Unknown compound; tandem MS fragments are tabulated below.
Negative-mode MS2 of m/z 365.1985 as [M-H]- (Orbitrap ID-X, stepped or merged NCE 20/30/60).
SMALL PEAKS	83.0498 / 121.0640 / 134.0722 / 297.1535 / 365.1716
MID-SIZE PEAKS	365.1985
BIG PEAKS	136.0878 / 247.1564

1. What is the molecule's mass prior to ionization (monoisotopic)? 366.2056
2. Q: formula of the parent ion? C21H25N4O2-
3. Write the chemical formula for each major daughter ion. 247.1564 C13H19N4O-; 136.0878 C7H10N3-; 83.0498 C5H7O-
4. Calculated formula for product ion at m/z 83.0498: C5H7O-
5. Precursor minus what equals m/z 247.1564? C8H6O
6. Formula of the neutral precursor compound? C21H26N4O2
7. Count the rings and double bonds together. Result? 11
8. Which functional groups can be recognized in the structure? amide, benzene ring, piperidine, pyrazole
9. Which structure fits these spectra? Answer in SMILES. c1cccc(CC(=O)N2CCCC(C(=O)Nc3c4c(nn3C)CCC4)C2)c1
